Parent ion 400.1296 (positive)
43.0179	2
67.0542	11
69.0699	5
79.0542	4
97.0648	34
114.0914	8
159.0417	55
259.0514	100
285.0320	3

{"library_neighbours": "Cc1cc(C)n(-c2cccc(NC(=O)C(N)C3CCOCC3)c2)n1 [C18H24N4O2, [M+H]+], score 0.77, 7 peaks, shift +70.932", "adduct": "[M+H]+", "neutral_mass": "399.1228", "formula": "C18H20F3N3O2S", "smiles": "N(C(=O)C(N)C1CCOCC1)c1ncc(Cc2ccc(C(F)(F)F)cc2)s1", "instrument": "Orbitrap ID-X", "collision_energy": "NCE 60%"}
